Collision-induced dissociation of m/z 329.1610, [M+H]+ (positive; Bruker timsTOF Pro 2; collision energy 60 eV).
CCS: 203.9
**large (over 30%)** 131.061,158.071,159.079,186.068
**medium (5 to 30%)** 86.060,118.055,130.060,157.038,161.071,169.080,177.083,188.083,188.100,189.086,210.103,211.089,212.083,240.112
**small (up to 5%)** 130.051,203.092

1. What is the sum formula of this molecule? C17H20N4O3
2. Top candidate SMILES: CNc1ncnc2cc(C(=O)N3CCOC4CCOCC43)ccc12
